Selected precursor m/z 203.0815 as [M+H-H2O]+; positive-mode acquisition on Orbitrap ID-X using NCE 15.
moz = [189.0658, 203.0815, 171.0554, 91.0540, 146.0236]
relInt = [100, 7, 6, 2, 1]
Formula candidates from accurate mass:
C11H12N2O3 (0.0 ppm), C9H14F2N2S (+1.0 ppm), C6H13ClN6O (+3.9 ppm)
Which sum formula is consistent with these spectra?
C11H12N2O3
Peak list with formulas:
189.0658 C10H9N2O2+; 171.0554 C10H7N2O+
Key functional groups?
carboxylic acid; urea; benzene ring
Which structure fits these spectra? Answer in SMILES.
O=C(Nc1cccc(C(=O)O)c1)NC1CC1
